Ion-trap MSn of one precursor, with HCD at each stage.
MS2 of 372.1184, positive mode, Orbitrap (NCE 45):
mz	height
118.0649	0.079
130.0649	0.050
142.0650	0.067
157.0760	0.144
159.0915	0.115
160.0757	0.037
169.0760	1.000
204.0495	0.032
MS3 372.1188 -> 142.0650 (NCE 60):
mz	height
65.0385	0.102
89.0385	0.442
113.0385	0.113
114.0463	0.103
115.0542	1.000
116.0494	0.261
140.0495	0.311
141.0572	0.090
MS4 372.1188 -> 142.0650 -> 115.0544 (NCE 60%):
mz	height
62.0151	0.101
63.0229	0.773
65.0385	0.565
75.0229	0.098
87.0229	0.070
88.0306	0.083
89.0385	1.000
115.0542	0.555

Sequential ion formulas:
C17H13F3N7+ -(C7H5F3N6)-> C10H8N+ -(CHN)-> C9H7+
Ionized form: [M+H]+. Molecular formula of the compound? C17H12F3N7. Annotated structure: FC(F)(F)c1nc(N2Cc3cnn(-c4ccccc4)c3C2)c2[nH]cnc2n1.
